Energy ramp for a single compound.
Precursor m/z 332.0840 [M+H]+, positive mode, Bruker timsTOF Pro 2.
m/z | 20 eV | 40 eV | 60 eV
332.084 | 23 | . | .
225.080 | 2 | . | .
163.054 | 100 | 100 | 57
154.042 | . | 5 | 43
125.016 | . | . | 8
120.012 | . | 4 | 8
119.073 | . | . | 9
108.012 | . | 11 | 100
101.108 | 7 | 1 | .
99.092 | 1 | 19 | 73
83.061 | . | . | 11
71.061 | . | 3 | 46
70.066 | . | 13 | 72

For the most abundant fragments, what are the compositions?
154.042 C8H9ClN+; 108.012 C2H6NO2S+; 99.092 C5H11N2+; 83.061 C4H7N2+; 71.061 C3H7N2+; 70.066 C4H8N+
Give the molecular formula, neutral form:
C13H18ClN3O3S
Structure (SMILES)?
Cc1ccc(NC(=O)CN2CCCN(C)S2(=O)=O)cc1Cl
